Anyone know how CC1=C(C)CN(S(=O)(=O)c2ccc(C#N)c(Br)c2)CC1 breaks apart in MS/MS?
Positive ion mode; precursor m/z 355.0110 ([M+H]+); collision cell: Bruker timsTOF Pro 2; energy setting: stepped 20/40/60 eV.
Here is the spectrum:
big peaks [> 30 %]: 100.019 [C7H2N+], 179.945 [C7H3BrN+], 207.951, 243.907 [C7H3BrNO2S+], 272.933 [C8H6BrN2O2S+]. mid-size peaks [5–30 %]: 95.086 [C7H11+], 197.955. small peaks [≤ 5 %]: 83.086 [C6H11+], 96.082 [C6H10N+], 111.104 [C7H13N+], 355.013 [C14H16BrN2O2S+].
Collision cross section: 174.4
